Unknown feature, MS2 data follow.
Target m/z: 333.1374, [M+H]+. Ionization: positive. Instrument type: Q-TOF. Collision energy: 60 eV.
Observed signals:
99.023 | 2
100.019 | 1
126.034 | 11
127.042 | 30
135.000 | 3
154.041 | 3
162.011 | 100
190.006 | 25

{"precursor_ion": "C18H22ClN2O2+", "fragments": "190.006 C10H5ClNO+; 162.011 C9H5ClN+; 127.042 C9H5N+; 126.034 C9H4N+", "formula": "C18H21ClN2O2", "groups": "amide, benzene ring, pyridine, pyrrolidine, aryl chloride", "smiles": "C1(OCC(C)C)CCN(C(=O)c2cc(Cl)cc3cccnc23)C1", "name": "6-chloro-8-[3-(2-methylpropoxy)pyrrolidine-1-carbonyl]quinoline"}
